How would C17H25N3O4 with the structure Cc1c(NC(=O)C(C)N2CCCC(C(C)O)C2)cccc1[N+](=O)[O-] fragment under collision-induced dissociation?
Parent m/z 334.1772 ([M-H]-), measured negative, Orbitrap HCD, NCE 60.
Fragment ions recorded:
#mz	relative abundance
41.9981	16.4
44.9977	8.6
45.9929	100.0
133.0401	8.6
138.0917	27.0
148.0397	74.0
151.0506	73.5
161.0350	6.4
161.0476	5.5
162.0920	7.5
176.0724	6.2
187.0501	7.3
188.0584	9.7
205.0612	6.3
